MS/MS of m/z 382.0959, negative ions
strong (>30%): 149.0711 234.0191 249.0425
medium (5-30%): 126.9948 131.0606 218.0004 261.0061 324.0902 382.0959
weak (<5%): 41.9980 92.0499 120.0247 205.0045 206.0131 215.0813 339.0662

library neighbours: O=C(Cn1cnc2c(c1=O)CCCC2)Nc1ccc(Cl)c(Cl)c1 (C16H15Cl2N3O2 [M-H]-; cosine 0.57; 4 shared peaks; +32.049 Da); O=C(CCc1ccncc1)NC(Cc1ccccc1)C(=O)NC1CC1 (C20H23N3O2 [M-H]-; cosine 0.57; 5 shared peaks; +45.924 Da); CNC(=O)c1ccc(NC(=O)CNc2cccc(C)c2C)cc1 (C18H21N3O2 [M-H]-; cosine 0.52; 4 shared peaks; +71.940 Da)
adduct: [M-H]-
formula: C20H18ClN3O3
groups: amide, methoxy, aniline nitrogen, benzene ring, furan, aryl chloride
smiles: COc1ccc(-c2ccc(C=NNC(=O)CNc3ccccc3)o2)cc1Cl
instrument: Orbitrap ID-X
collision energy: 30% (normalized)
